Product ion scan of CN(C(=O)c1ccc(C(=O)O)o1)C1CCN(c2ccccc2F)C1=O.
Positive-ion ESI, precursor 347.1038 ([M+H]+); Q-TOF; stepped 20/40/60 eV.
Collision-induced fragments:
peak_mz: 77.0395 95.0133 124.0567 139.0034 150.0726 176.0520 196.0618 207.0942 301.0994 329.0938 347.1047
Rel. Int.: 0.10 0.05 1.00 0.26 0.04 0.09 0.13 0.15 0.03 0.09 0.44
